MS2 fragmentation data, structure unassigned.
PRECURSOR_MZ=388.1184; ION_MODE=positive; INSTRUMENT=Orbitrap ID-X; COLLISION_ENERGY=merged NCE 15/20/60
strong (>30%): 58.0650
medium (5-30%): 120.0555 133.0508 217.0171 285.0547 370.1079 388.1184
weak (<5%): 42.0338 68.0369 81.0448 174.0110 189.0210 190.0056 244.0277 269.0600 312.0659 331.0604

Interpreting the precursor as [M+H]+ gives M = 388.1184 - 1.0073, i.e. 387.1111 Da.
Even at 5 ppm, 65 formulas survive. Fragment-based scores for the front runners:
C16H17N7O3S -0.6 ppm, 99%
C14H19FN5O5P +0.9 ppm, 100%
C13H15F2N7O5 +2.2 ppm, 100%
C18H18ClN5O3 +3.4 ppm, 100%
Spectrum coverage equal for C18H18ClN5O3 and C13H15F2N7O5. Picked C18H18ClN5O3, +3.4 ppm, RDBE 12.
Peak-by-peak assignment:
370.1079 C18H17ClN5O2+, loss of water (H2O)
312.0659 C15H11ClN5O+, loss of C3H8O2
285.0547 C14H10ClN4O+, loss of C4H9NO2
217.0171 C11H6ClN2O+, loss of C7H13N3O2
190.0056 C10H5ClNO+, loss of C8H14N4O2
68.0369 C3H4N2+, loss of C15H15ClN3O3
58.0650 C3H8N+, loss of C15H11ClN4O3
42.0338 C2H4N+, loss of C16H15ClN4O3
Candidate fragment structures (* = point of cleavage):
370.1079 *CC(C)NC(=O)c1cc(-c2ccc(Cl)cc2)nn(-c2cnn(C)c2)c1=O
285.0547 *c1cc(-c2ccc(Cl)cc2)nn(-c2cnn(C)c2)c1=O
68.0369 *c1cnn(*)c1
58.0650 *CC(C)N*
In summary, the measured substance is CC(CO)NC(=O)c1cc(-c2ccc(Cl)cc2)nn(-c2cnn(C)c2)c1=O, of composition C18H18ClN5O3.
